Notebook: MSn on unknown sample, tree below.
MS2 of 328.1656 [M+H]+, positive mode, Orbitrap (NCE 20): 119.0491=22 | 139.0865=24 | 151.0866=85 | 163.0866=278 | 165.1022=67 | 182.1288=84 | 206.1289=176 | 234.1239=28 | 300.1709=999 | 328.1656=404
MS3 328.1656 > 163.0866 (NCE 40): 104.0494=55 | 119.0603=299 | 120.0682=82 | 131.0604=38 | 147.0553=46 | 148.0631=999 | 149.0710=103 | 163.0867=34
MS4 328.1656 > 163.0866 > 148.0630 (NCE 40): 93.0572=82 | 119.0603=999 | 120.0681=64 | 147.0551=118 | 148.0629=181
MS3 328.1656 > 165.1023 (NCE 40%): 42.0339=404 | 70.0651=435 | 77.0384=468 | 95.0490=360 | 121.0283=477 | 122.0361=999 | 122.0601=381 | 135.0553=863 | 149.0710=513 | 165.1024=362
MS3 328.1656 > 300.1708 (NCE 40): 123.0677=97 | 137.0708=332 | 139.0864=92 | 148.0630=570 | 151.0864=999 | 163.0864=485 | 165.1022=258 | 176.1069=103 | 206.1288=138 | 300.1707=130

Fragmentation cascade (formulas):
C18H22N3O3+ -(C9H11NO2)-> C9H11N2O+ -(CH3)-> C8H8N2O+
C18H22N3O3+ -(C9H9NO2)-> C9H13N2O+
C18H22N3O3+ -(CO)-> C17H22N3O2+
Question: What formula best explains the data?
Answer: C18H21N3O3
Question: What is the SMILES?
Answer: COc1cc(N2CCN(CCOc3ccccc3)CC2=O)ccn1
